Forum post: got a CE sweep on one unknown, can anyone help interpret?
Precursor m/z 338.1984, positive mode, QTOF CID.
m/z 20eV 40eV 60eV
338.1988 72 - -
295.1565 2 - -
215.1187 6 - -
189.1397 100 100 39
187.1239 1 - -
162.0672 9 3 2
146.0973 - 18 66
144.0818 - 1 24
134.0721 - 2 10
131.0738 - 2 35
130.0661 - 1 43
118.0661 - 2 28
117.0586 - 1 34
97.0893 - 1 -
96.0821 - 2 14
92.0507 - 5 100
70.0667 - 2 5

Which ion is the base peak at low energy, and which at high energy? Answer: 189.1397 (C12H17N2+) and 92.0507 (C6H6N+), respectively.
Adduct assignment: [M+H]+
For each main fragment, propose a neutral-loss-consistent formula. 189.1397 C12H17N2+, 146.0973 C10H12N+, 144.0818 C10H10N+, 131.0738 C9H9N+, 130.0661 C9H8N+, 118.0661 C8H8N+, 117.0586 C8H7N+, 96.0821 C6H10N+
Write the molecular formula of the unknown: C19H23N5O
Write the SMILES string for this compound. Cn1cc(-c2cc(CN3CCC(Cc4cccnc4)CC3)on2)cn1
